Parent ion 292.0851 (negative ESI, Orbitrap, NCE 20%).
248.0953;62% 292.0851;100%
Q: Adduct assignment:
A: [M-H]-
Q: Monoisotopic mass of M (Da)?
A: 293.0931
Q: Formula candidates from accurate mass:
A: C14H16ClN3O2 (-2.5 ppm), C6H18Cl2FN7O (-3.5 ppm), C7H12F5N5O2 (+4.3 ppm), C11H16FNO7 (+4.4 ppm); 19 CHNOPSFCl formulas within 5 ppm
Q: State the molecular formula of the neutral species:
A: C14H16ClN3O2
Q: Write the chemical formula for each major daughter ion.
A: 248.0953 C13H15ClN3-
Q: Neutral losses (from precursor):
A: CO2 (carbon dioxide) to 248.0953
Q: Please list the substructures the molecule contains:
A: carboxylic acid; aniline nitrogen; benzene ring; pyrazole; aryl chloride
Q: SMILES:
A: CCc1nn(C)cc1CNc1ccc(Cl)c(C(=O)O)c1
